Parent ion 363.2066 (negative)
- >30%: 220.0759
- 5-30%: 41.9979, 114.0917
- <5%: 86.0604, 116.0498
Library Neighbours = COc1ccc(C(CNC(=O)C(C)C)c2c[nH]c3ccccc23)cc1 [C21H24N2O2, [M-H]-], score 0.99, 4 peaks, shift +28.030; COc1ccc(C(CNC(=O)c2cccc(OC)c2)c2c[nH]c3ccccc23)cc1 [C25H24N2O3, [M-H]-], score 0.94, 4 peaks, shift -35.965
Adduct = [M-H]-
Candidate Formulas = C18H28F4N2O (+0.3 ppm), C18H29ClN6 (-1.0 ppm), C23H28N2O2 (-3.3 ppm), C21H27F3N2 (+3.4 ppm); 17 CHNOPSFCl formulas within 5 ppm
Formula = C23H28N2O2
Smiles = c1(C(CNC(=O)C(CC)CC)c2c[nH]c3ccccc23)ccc(OC)cc1
Instrument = Orbitrap ID-X
Collision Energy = 60% (normalized)
